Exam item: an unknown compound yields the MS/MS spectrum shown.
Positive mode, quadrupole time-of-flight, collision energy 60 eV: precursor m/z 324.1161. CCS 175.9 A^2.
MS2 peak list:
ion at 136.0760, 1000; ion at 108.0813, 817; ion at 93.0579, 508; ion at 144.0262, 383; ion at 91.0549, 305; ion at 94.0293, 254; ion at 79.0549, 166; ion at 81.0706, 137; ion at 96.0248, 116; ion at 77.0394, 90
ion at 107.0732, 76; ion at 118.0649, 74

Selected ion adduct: [M+H]+
Neutral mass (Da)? 323.1081
Which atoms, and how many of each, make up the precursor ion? C15H16F2N3O3+
Give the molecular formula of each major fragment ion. 144.0262 C6H4F2NO+; 136.0760 C8H10NO+; 108.0813 C7H10N+
m/z 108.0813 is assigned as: C7H10N+
Fragment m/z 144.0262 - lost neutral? C9H12N2O2
Q: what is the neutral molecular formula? C15H15F2N3O3
Anyone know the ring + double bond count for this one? 9
SMILES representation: Cc1c[nH]c(CNC(=O)c2ccc(OC(F)F)cn2)c(C)c1=O
